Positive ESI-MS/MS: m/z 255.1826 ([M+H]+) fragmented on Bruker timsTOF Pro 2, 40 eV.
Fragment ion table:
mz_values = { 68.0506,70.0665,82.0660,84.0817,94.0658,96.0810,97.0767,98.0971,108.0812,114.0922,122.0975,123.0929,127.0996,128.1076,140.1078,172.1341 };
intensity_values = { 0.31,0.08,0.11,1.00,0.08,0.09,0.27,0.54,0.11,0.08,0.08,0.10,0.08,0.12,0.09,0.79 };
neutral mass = 254.1743
precursor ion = C12H23N4O2+
fragments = 172.1341 C9H18NO2+; 98.0971 C6H12N+; 84.0817 C5H10N+
formula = C12H22N4O2
rdbe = 4
groups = methoxy; tertiary amine; morpholine
smiles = COCC1CN(Cc2cn(C)nn2)CC(C)(C)O1
name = 6-(methoxymethyl)-2,2-dimethyl-4-[(1-methyl-1H-1,2,3-triazol-4-yl)methyl]morpholine
